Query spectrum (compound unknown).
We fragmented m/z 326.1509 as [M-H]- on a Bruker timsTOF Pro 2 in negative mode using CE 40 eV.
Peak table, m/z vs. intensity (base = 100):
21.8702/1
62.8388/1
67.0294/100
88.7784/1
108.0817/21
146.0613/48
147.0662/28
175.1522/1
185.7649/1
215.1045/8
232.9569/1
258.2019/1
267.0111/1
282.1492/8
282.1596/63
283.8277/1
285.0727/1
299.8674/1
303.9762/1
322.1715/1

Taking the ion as [M-H]-, the neutral mass is 326.1509 + 1.0073 = 327.1582 Da.
Mass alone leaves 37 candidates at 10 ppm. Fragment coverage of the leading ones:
C18H21N3O3 -0.4 ppm, 94%
C12H22N7O2P +2.8 ppm, 94%
C15H22FN3O4 -3.8 ppm, 94%
C11H18FN9O2 +4.4 ppm, 94%
Result: C18H21N3O3 (-0.4 ppm, RDBE 10). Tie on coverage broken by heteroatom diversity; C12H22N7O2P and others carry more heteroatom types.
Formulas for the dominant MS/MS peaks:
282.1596 C17H20N3O-, loss of carbon dioxide (CO2)
146.0613 C9H8NO-, loss of C9H12N2O2
108.0817 C7H10N-, loss of C11H10N2O3
67.0294 C3H3N2-, loss of C15H17NO3
Substructure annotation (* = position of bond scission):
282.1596 *C(C)c1cccc(NC(=O)c2ccnn2C2CCCC2)c1
67.0294 *c1ccnn1*
Confirmed: CC(C(=O)O)c1cccc(NC(=O)c2ccnn2C2CCCC2)c1 (C18H21N3O3).
